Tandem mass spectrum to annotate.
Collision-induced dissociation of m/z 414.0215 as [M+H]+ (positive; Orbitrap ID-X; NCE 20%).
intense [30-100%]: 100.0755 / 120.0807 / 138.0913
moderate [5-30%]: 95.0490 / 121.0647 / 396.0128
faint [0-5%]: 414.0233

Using [M+H]+, the arithmetic 414.0215 - 1.0073 gives 413.0142 Da for M.
The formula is C16H17BrClN3O3 (+0.1 ppm, RDBE 9).
Product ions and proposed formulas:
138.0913 C8H12NO+, loss of C8H6BrClN2O2
121.0647 C8H9O+, loss of C8H9BrClN3O2
120.0807 C8H10N+, loss of C8H8BrClN2O3
100.0755 C5H10NO+, loss of C11H8BrClN2O2
95.0490 C6H7O+, loss of C10H11BrClN3O2
Here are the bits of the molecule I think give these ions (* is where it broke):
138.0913 *CC(=O)CC1NCCCC1*
100.0755 *C1NCCCC1O
The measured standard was Halofuginone (C16H17BrClN3O3), SMILES O=C(CC1NCCCC1O)Cn1cnc2cc(Br)c(Cl)cc2c1=O.
npclassifier: Alkaloids > Anthranilic acid alkaloids
